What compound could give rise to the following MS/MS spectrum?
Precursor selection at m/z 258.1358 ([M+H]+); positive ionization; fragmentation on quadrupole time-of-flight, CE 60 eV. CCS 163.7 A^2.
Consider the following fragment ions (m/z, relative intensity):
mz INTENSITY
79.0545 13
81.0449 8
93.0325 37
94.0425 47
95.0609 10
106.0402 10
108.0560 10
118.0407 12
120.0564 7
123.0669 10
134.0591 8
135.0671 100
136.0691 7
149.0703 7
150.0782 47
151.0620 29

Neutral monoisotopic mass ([M+H]+): 258.1358 - 1.0073 = 257.1285 Da
Note: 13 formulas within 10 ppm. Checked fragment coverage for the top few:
C10H16FN5O2 -1.1 ppm, 97%
C11H20N3O2P -3.1 ppm, 95%
C13H15N5O +3.4 ppm, 98%
C12H19NO5 +8.6 ppm, 88%
C10H19N5OS -9.8 ppm, 95%
Top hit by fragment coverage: C13H15N5O [+3.4 ppm, RDBE 9]
Main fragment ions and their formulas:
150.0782 C6H8N5+, loss of C7H8O
135.0671 C6H7N4+, loss of C7H9NO
108.0560 C5H6N3+, loss of C8H10N2O
106.0402 C5H4N3+, loss of C8H12N2O
95.0609 C5H7N2+, loss of C8H9N3O
81.0449 C4H5N2+, loss of C9H11N3O
79.0545 C6H7+, loss of C7H9N5O
Fragmentation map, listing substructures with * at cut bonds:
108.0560 *c1cnc(C)nc1N
106.0402 *c1cnc(C)nc1N
95.0609 *c1cnc(C)nc1*
79.0545 *C1CC1C1CC1
Hence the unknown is Cc1ncc(-c2noc(C3CC3C3CC3)n2)c(N)n1, corresponding to C13H15N5O.
